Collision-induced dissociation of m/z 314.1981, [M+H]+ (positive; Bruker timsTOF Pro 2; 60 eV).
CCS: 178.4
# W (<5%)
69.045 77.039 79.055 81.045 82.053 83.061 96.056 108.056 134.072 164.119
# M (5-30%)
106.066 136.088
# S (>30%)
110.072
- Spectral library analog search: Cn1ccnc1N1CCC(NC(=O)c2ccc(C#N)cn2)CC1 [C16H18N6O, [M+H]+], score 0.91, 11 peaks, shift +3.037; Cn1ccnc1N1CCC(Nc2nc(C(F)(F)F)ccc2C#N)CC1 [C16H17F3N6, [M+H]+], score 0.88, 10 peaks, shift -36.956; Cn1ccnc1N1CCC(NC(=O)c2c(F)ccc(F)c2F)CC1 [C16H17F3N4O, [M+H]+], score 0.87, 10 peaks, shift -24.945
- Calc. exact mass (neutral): 313.1903
- Formula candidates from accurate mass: C17H23N5O (+1.8 ppm), C13H28FNO6 (+2.4 ppm), C12H23F4N5 (+6.0 ppm), C14H29F2NO2S (+6.8 ppm); 17 CHNOPSFCl formulas within 10 ppm
- Predicted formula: C17H23N5O
- Fragment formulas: 136.088 C7H10N3+, 110.072 C5H8N3+, 106.066 C7H8N+
- Assigned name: 5,6-dimethyl-N-[1-(1-methyl-1H-imidazol-2-yl)piperidin-4-yl]pyridine-2-carboxamide
- Give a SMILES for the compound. Cc1ccc(C(=O)NC2CCN(c3nccn3C)CC2)nc1C
